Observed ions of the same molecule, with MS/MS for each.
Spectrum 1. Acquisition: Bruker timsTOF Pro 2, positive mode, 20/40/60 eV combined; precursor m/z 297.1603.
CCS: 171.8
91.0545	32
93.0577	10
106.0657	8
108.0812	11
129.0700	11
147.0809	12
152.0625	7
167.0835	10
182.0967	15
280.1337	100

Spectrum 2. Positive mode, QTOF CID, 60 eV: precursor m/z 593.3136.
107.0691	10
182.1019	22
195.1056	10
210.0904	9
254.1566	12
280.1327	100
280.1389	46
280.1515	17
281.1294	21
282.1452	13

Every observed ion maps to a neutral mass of 296.1530 from 297.1603 as [M+H]+; 296.1532 from 593.3136 as [2M+H]+.
Question: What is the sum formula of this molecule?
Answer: C18H20N2O2
Question: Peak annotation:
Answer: from the [M+H]+ precursor, 280.1337 C18H18NO2+, 147.0809 C10H11O+, 129.0700 C10H9+, 108.0812 C7H10N+, 91.0545 C7H7+
Question: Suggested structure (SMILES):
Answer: Cc1ccc(NC(=O)CCCc2ccccc2)cc1C(N)=O
